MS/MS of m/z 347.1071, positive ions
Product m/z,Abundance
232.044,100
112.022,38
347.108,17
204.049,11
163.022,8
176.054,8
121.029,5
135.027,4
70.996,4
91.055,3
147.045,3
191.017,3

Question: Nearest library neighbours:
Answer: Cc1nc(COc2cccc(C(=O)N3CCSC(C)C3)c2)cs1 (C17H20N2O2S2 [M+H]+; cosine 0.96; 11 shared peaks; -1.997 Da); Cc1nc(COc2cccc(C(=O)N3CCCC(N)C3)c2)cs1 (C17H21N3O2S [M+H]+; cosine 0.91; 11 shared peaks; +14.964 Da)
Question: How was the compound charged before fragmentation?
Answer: [M+H]+
Question: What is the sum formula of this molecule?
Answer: C17H18N2O4S
Question: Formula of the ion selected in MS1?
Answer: C17H19N2O4S+
Question: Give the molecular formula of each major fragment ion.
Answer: 232.044 C12H10NO2S+; 204.049 C11H10NOS+; 112.022 C5H6NS+
Question: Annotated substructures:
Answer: carboxylic acid, amide, benzene ring, pyrrolidine, thiazole
Question: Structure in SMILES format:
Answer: Cc1nc(COc2cccc(C(=O)N3CCCC3C(=O)O)c2)cs1
Question: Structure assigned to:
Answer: (2R)-1-{3-[(2-methyl-1,3-thiazol-4-yl)methoxy]benzoyl}pyrrolidine-2-carboxylic acid
Question: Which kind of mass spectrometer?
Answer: Bruker timsTOF Pro 2
Question: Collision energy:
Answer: stepped 20/40/60 eV
Question: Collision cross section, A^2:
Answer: 174.4
